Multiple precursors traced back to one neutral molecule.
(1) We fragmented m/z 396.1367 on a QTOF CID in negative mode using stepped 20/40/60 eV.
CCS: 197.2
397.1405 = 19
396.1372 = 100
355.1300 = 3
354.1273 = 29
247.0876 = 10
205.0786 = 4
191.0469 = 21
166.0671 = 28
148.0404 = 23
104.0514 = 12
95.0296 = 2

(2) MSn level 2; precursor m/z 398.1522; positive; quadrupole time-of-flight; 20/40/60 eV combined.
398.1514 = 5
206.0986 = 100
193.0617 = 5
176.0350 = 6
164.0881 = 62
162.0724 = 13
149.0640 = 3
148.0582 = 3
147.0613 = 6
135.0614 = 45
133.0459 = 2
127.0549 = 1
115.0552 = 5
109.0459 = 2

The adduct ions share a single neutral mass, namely 397.1440 from 396.1367 as [M-H]-; 397.1449 from 398.1522 as [M+H]+.
Best-fit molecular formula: C21H20FN3O4
Which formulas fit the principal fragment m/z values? from the [M+H]+ precursor, 206.0986 C12H13FNO+, 164.0881 C10H11FN+, 162.0724 C10H9FN+, 147.0613 C10H8F+, 135.0614 C9H8F+
Give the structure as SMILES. c1cc(C(=O)NC2CCN(C(C)=O)Cc3cc(F)ccc32)c2oc(=O)n(C)c2c1
